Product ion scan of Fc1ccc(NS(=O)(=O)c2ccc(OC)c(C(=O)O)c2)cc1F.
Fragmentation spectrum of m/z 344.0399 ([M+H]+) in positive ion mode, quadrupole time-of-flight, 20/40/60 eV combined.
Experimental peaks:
**S above 30% of base peak** 134.037 326.030 [C14H10F2NO4S+]
**M 5-30%** 76.031 [C6H4+] 78.047 [C6H6+] 104.026 [C7H4O+] 221.029 236.052
**W below 5%** 105.034 [C7H5O+] 106.042 133.029 [C8H5O2+] 151.039 [C8H7O3+] 215.001 [C8H7O5S+]
Collision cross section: 175.4
